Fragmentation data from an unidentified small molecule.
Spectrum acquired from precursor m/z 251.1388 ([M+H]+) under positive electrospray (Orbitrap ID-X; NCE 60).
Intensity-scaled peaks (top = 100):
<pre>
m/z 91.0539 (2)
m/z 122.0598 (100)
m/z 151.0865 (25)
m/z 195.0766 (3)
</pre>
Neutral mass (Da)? 250.1317. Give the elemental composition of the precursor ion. C13H19N2O3+. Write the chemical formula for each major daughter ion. 151.0865 C8H11N2O+; 122.0598 C7H8NO+. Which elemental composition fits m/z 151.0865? C8H11N2O+. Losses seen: C5H8O2 (a Boc group, as isobutene + CO2) to 151.0865. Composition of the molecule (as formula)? C13H18N2O3. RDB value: 6. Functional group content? carbamate, pyridine. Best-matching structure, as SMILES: CC(C)(C)OC(=O)N1CCc2[nH]c(=O)ccc2C1.
